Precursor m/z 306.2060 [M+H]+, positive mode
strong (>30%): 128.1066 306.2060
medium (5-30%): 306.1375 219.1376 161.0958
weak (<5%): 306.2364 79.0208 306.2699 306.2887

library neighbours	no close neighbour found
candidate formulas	C16H29F2NS (-0.5 ppm), C18H27NO3 (-1.2 ppm), C11H24FN7O2 (+3.8 ppm); 7 CHNOPSFCl formulas within 5 ppm
formula	C18H27NO3
fragments	219.1376 C14H19O2+, 161.0958 C11H13O+, 128.1066 C7H14NO+
smiles	CC(CN1CCOCC1)OC(=O)c1ccc(C(C)(C)C)cc1
instrument	Orbitrap ID-X
collision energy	NCE 20%
